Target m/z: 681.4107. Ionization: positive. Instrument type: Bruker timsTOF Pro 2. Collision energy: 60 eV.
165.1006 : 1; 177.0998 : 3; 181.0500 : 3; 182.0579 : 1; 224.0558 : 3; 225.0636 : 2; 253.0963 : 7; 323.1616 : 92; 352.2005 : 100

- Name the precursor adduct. [2M+Na]+
- Predicted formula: C19H27N3O2
- What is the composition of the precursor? C38H54N6NaO4+
- Which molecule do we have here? N-[2-(4-ethoxy-1H-indol-3-yl)ethyl]-3-ethylpyrrolidine-1-carboxamide
- Structure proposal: CCOc1cccc2[nH]cc(CCNC(=O)N3CCC(CC)C3)c12
